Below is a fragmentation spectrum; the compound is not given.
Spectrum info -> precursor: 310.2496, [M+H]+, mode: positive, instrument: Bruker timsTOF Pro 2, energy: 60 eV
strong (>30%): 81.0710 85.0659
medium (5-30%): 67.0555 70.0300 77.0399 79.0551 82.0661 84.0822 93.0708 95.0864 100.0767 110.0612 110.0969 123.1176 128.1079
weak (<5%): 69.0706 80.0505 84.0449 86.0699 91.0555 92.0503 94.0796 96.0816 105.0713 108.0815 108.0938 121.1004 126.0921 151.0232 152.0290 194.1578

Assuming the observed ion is [M+H]+, M is 310.2496 - 1.0073 = 309.2423 Da.
A 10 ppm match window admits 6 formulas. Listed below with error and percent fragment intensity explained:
C10H31N9S 0.0 ppm, 8%
C14H32FN3O3 -1.4 ppm, 4%
C17H31N3O2 +2.3 ppm, 98%
C10H28FN9O +7.2 ppm, 30%
C12H29F2N7 -9.5 ppm, 9%
C17H31N3O2 was retained as the molecular formula: +2.3 ppm, RDBE 4, best fragment agreement.
Key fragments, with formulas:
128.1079 C7H14NO+, loss of C10H18N2O
123.1176 C9H15+, loss of C8H17N3O2
100.0767 C5H10NO+, loss of C12H22N2O; methylene-morpholinium
95.0864 C7H11+, loss of C10H21N3O2
85.0659 C5H9O+, loss of C12H23N3O
82.0661 C5H8N+, loss of C12H24N2O2
81.0710 C6H9+, loss of C11H23N3O2
79.0551 C6H7+, loss of C11H25N3O2
70.0300 C3H4NO+, loss of C14H28N2O
Compound: CC1(C)CC(NC(=O)N2CCOC3(CCC3)C2)CC(C)(C)N1; Formula: C17H31N3O2
Isomeric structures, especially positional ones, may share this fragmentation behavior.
